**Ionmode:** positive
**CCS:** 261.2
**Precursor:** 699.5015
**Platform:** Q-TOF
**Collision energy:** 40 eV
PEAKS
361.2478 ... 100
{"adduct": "[2M+Na]+", "formula": "C19H34N2O3", "rdbe": "4"}
